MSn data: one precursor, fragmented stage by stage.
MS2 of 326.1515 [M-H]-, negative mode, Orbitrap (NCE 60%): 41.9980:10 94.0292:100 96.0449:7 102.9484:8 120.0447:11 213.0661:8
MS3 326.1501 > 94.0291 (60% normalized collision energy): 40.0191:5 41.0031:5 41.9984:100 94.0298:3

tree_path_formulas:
C18H20N3O3- -(C13H16N2O2)-> C5H4NO-
Question: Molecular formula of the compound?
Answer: C18H21N3O3
Question: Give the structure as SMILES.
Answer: O=C(Nc1ccccc1)c1ccc(=O)n(CCN2CCOCC2)c1
Question: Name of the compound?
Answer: 1-[2-(MORPHOLIN-4-YL)ETHYL]-6-OXO-N-PHENYL-1,6-DIHYDROPYRIDINE-3-CARBOXAMIDE
